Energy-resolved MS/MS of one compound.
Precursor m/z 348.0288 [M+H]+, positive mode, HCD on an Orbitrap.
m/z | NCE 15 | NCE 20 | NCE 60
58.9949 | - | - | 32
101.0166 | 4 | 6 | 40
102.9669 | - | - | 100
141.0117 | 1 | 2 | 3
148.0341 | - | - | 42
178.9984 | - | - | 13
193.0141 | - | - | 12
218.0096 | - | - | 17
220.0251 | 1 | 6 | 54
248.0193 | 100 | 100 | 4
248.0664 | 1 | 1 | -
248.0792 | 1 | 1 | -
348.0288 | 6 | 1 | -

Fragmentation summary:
248.0193 C12H10NOS2+; 220.0251 C11H10NS2+; 218.0096 C11H8NS2+; 101.0166 C3H5N2S+; 58.9949 C2H3S+
What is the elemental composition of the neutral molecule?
C15H13N3OS3
In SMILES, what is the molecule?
Cc1ccc(-c2csc(SCC(=O)Nc3nccs3)n2)cc1
